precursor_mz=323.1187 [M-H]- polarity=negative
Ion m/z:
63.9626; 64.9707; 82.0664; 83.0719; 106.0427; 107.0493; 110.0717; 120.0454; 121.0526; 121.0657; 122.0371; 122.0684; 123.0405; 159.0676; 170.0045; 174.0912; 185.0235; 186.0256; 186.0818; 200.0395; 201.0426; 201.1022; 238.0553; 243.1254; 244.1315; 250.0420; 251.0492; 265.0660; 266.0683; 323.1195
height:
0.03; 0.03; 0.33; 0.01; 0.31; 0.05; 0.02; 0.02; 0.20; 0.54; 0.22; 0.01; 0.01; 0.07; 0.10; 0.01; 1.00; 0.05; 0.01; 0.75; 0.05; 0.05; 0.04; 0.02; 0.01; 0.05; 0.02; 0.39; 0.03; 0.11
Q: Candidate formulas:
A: C14H20N4O3S (+1.1 ppm), C14H18ClFN6 (-1.8 ppm), C11H21FN4O4S (-2.4 ppm), C19H17FN2O2 (-4.4 ppm); 49 CHNOPSFCl formulas within 10 ppm
Q: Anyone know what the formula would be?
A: C14H20N4O3S
Q: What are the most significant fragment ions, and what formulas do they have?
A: 200.0395 C8H10NO3S-, 170.0045 C5H4N3O2S-, 121.0657 C8H9O-, 121.0526 C5H5N4-, 106.0427 C5H4N3-
Q: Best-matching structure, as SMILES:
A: CCn1nnc(C)c1CNS(=O)(=O)c1ccc(OC)cc1C
Q: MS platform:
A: Bruker timsTOF Pro 2
Q: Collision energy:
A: 40 eV
Q: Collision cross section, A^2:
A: 176.4
